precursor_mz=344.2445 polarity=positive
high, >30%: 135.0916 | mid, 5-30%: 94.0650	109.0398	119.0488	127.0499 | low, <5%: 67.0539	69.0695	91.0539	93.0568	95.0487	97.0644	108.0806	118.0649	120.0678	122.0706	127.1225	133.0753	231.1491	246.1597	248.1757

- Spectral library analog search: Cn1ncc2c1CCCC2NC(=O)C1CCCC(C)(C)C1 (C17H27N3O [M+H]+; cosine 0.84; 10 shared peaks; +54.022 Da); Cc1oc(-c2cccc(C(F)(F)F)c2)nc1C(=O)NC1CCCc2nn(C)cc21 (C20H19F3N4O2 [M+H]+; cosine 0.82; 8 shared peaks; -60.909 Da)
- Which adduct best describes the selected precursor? [M+H]+
- Empirical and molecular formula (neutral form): C19H29N5O
- Degree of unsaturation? 8
- Give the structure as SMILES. CCC(CC)n1nc(C)cc1C(=O)N(C)C1CCCc2c1cnn2C
- MS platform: Orbitrap ID-X
- CE: 60% (normalized)
